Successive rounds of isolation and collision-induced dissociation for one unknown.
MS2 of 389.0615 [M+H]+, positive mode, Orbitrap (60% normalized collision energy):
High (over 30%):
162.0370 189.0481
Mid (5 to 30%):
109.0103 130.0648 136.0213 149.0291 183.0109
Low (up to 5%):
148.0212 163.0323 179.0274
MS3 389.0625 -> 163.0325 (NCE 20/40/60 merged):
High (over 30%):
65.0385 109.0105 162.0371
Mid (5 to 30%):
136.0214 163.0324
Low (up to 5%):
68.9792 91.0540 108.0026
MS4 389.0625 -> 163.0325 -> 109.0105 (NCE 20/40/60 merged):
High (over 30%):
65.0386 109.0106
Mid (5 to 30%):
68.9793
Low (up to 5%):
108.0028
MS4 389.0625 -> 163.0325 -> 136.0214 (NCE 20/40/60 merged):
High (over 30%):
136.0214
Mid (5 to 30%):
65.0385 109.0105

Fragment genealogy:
C18H17N2O4S2+ -(C10H10O4S)-> C8H7N2S+ -(C2H2N2)-> C6H5S+
C18H17N2O4S2+ -(C10H10O4S)-> C8H7N2S+ -(CHN)-> C7H6NS+
Elemental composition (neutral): C18H16N2O4S2
Which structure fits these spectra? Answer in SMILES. CS(=O)(=O)c1cccc(C(=O)OC2CN(c3nc4ccccc4s3)C2)c1
